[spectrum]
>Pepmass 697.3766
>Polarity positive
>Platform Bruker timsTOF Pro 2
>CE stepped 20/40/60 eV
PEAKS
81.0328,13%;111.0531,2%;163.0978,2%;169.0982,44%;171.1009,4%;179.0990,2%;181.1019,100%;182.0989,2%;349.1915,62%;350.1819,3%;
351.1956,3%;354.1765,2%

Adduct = [2M+H]+
Formula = C22H24N2O2
Name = 2-[(1-{[1,1'-biphenyl]-4-yl}ethyl)amino]-N-[(furan-2-yl)methyl]-N-methylacetamide
Smiles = CC(NCC(=O)N(C)Cc1ccco1)c1ccc(-c2ccccc2)cc1
